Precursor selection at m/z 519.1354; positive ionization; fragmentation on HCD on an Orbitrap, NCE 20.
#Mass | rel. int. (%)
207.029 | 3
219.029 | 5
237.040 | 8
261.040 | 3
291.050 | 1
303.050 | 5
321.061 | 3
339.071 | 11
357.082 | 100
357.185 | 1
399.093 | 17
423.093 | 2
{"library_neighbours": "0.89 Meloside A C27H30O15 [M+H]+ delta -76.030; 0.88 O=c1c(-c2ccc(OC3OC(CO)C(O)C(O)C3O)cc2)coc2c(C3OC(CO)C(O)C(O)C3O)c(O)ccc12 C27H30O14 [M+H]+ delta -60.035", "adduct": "[M+H]+", "neutral_mass": "518.1272", "formula": "C21H26O15", "fragments": "399.093 C17H19O11+, 357.082 C15H17O10+, 339.071 C15H15O9+, 237.040 C11H9O6+, 219.029 C11H7O5+", "class": "Coumarins and derivatives / Coumarin glycosides", "smiles": "O=c1ccc2c(O)c(C3OC(CO)C(O)C(O)C3O)c(O)c(OC3OC(CO)C(O)C(O)C3O)c2o1"}
